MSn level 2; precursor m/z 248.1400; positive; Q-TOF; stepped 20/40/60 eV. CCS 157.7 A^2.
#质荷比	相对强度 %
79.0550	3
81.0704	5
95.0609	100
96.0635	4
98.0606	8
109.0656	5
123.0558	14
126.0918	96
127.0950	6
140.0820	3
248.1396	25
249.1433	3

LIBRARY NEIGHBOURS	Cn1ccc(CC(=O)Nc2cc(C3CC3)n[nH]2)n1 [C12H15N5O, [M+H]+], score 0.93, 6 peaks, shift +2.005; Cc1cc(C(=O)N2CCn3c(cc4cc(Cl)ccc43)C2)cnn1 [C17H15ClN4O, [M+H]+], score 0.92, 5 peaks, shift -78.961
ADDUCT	[M+H-CH3OH]+
CANDIDATE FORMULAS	C14H21N3O3 (+2.3 ppm), C12H23F2N3S (+3.1 ppm), C12H26NO4P (-3.6 ppm), C13H26ClNO3 (-4.2 ppm), C14H21F4N (-7.4 ppm); 11 CHNOPSFCl formulas within 10 ppm
FORMULA	C14H21N3O3
RDBE	6
SMILES	COC(C(=O)NC1CCOC1C1CC1)c1cnn(C)c1
NAME	N-(2-cyclopropyloxolan-3-yl)-2-methoxy-2-(1-methyl-1H-pyrazol-4-yl)acetamide
